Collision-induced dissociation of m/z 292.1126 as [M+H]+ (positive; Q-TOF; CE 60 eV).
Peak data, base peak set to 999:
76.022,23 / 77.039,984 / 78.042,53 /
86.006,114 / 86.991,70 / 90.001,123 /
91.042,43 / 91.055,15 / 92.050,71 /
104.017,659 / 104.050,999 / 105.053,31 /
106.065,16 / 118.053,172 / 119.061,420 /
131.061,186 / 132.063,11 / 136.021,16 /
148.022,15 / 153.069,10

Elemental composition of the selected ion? C14H18N3O2S+
Fragment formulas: 131.061 C8H7N2+, 119.061 C7H7N2+, 118.053 C7H6N2+, 104.017 C3H6NOS+, 90.001 C2H4NOS+, 86.991 C3H3OS+, 86.006 C3H4NS+, 77.039 C6H5+
Which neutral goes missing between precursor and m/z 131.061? C6H11NO2S
Neutral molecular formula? C14H17N3O2S
Unsaturation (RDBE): 8
Elucidated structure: CC(C)NC(=O)CSCc1nc(-c2ccccc2)no1
